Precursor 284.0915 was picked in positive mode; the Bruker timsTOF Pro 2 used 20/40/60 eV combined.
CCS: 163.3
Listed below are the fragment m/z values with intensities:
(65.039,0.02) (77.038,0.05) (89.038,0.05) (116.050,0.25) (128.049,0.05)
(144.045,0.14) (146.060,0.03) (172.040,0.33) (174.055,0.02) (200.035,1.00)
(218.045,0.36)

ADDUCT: [M+H]+
NEUTRAL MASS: 283.0845
FRAGMENTS: 218.045 C11H8NO4+; 200.035 C11H6NO3+; 172.040 C10H6NO2+
FORMULA: C16H13NO4
RDBE: 11
SMILES: O=C(O)c1cccc(N2C(=O)C3C4C=CC(C4)C3C2=O)c1
